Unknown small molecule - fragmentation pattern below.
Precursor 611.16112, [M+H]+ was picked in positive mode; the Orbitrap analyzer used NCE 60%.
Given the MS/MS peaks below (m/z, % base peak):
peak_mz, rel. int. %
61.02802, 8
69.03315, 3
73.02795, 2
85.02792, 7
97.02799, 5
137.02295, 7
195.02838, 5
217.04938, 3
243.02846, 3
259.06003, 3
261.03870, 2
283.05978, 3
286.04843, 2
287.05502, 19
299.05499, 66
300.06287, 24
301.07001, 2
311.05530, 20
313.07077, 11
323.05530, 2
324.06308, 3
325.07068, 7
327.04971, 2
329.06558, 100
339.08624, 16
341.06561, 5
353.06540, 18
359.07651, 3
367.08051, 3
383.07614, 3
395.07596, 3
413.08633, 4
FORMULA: C27H30O16
CLASS: Phenylpropanoids and polyketides > Flavonoids
GROUPS: phenol; alcohol; glycoside; benzene ring
SMILES: Oc1cc(-c2cc(=O)c3c(O)cc(O)c(C4OC(CO)C(O)C(O)C4OC4OC(CO)C(O)C(O)C4O)c3o2)ccc1O
NAME: 2''-O-beta-L-galactopyranosylorientin
MAIN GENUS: Trollius
